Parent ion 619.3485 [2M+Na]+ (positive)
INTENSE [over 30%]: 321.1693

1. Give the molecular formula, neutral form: C17H22N4O
2. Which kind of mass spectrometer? Bruker timsTOF Pro 2
3. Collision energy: 20 eV
4. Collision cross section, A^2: 232.1
